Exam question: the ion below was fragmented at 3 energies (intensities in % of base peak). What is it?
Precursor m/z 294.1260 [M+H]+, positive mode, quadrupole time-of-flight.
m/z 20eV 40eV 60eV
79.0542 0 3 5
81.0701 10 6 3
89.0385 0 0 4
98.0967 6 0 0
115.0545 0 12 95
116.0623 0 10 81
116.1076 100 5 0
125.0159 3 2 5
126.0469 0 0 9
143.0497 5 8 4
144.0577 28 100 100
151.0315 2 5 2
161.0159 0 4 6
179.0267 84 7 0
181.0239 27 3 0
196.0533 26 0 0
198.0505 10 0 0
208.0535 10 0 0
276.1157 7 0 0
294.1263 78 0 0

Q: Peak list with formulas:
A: 196.0533 C10H11ClNO+; 179.0267 C10H8ClO+; 116.1076 C6H14NO+; 116.0623 C9H8+; 115.0545 C9H7+
Q: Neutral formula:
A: C16H20ClNO2
Q: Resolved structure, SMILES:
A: O=C(NCCC1CCCO1)C1CC1c1ccc(Cl)cc1
Q: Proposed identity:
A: 2-(4-chlorophenyl)-N-[2-(oxolan-2-yl)ethyl]cyclopropane-1-carboxamide
